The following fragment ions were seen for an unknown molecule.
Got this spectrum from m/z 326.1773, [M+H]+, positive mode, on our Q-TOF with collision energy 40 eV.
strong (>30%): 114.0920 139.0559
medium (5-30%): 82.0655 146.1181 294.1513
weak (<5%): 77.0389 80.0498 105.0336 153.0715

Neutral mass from [M+H]+: 326.1773 - 1.0073 = 325.1700 Da.
Elemental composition C17H24FNO4 (+3.3 ppm, RDBE 6), picked from 27 formulas within 10 ppm.
With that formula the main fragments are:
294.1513 C16H21FNO3+, loss of methanol (CH4O)
146.1181 C7H16NO2+, loss of C10H9FO2
139.0559 C8H8FO+, loss of C9H17NO3
114.0920 C6H12NO+, loss of C11H13FO3
82.0655 C5H8N+, loss of C12H17FO4
Which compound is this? 3-(3-fluoro-4-methoxyphenyl)-1-[(2S,4S)-4-methoxy-2-(methoxymethyl)pyrrolidin-1-yl]propan-1-one, C17H24FNO4, SMILES COCC1CC(OC)CN1C(=O)CCc1ccc(OC)c(F)c1.
